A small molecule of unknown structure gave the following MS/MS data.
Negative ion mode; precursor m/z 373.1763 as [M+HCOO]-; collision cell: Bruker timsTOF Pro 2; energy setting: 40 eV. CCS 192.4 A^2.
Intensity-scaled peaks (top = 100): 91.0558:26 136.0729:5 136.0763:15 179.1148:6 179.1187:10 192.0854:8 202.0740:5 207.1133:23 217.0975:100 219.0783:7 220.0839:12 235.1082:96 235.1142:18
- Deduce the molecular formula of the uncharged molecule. C19H24N2O3
- Suggested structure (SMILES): CC(C)c1cc(C(=O)N(C)CC(O)Cc2ccccc2)cc(O)n1
